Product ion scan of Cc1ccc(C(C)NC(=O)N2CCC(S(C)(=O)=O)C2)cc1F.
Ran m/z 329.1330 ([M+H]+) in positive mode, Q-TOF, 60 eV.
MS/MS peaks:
70.066 : 11% (C4H8N+) / 71.071 : 8% (C4H9N+) / 91.055 : 69% (C7H7+) / 109.045 : 23% (C7H6F+) / 109.050 : 5% / 114.055 : 7% / 115.054 : 100% (C9H7+) / 116.064 : 5% / 117.070 : 63% (C9H9+) / 122.053 : 10% (C8H7F+) / 133.043 : 6% (C4H9N2OS+) / 134.048 : 4% / 135.061 : 7% (C9H8F+) / 137.076 : 29% (C9H10F+) / 150.058 : 6% (C5H12NO2S+) / 176.040 : 7%
Collision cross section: 247.6
